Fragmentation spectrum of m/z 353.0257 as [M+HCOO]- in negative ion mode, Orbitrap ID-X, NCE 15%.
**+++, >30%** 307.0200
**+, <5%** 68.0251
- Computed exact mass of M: 308.0273
- Neutral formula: C12H13BrN4O
- Formula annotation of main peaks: 307.0200 C12H12BrN4O-, 68.0251 C2H2N3-
- Which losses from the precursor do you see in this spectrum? CH2O2 (formic acid from the adduct) to 307.0200
- Structure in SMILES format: CC(Cn1cncn1)C(=O)Nc1ccc(Br)cc1
